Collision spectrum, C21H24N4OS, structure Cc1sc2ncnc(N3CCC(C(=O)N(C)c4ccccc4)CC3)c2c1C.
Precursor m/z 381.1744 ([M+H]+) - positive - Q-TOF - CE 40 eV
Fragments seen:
mz,intensity
180.060,62
192.060,999
202.123,59
218.075,76
244.091,87
246.106,427
256.090,70
274.101,351
